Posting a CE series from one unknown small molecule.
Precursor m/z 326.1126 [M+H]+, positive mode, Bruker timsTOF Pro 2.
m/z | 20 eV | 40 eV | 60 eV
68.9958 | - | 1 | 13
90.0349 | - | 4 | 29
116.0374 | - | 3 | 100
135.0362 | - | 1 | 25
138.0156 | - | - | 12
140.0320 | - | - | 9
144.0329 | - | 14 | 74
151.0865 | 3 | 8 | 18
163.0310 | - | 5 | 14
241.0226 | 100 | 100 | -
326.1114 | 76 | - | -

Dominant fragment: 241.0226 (C10H4F3N2O2+) at low energy, 116.0374 (C7H4N2+) at high energy.
FORMULA	C15H14F3N3O2
SMILES	CC1(CNC(=O)c2cccc(-c3noc(C(F)(F)F)n3)c2)CC1
